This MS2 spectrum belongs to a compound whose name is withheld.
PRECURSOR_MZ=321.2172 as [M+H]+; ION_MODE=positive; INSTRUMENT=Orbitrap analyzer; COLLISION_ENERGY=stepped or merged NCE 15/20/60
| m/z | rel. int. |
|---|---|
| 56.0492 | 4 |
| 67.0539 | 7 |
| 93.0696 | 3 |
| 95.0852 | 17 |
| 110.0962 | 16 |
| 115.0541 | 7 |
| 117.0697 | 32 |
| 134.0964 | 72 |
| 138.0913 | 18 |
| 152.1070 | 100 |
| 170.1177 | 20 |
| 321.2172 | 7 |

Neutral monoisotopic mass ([M+H]+): 321.2172 - 1.0073 = 320.2099 Da
Searched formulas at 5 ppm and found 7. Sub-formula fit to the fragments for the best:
C18H28N2O3 -0.2 ppm, 100%
C11H28N8OS -2.4 ppm, 62%
C12H29N6O2P +3.0 ppm, 62%
C11H25FN8O2 +4.6 ppm, 62%
Scoring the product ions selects C18H28N2O3 (mass error -0.2 ppm, RDBE 6).
Fragment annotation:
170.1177 C9H16NO2+, loss of C9H13NO
152.1070 C9H14NO+, loss of C9H15NO2
138.0913 C8H12NO+, loss of C10H17NO2
134.0964 C9H12N+, loss of C9H17NO3
117.0697 C9H9+, loss of C9H20N2O3
115.0541 C9H7+, loss of C9H22N2O3
110.0962 C7H12N+, loss of C11H17NO3
95.0852 C7H11+, loss of C11H18N2O3
67.0539 C5H7+, loss of C13H22N2O3
Which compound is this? Dap-NE, C18H28N2O3, SMILES C1CCC(C(OC)C(C)C(=O)NC(C)C(O)c2ccccc2)N1.
